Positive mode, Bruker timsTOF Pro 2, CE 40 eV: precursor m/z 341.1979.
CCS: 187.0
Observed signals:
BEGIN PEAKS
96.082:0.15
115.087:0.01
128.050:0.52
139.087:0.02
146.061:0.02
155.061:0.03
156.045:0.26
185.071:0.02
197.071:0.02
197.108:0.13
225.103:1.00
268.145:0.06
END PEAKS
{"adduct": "[M+H]+", "formula": "C19H24N4O2", "name": "N-{1-[(dimethylcarbamoyl)methyl]piperidin-4-yl}isoquinoline-1-carboxamide", "smiles": "CN(C)C(=O)CN1CCC(NC(=O)c2nccc3ccccc23)CC1"}
